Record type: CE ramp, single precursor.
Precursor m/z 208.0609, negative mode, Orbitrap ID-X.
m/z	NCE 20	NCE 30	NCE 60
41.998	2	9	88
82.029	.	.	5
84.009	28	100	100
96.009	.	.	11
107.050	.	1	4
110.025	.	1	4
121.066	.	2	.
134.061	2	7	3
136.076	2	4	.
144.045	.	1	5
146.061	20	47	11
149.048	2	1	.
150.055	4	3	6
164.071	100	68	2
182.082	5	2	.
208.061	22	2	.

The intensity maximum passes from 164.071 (C9H10NO2-) at low energy to 84.009 (C3H2NO2-) at high energy.
{"adduct": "[M-H]-", "fragments": "164.071 C9H10NO2-; 146.061 C9H8NO-; 96.009 C4H2NO2-; 84.009 C3H2NO2-; 41.998 CNO-", "formula": "C10H11NO4", "smiles": "O=C(O)CN1C(=O)C2CC=CCC2C1=O"}
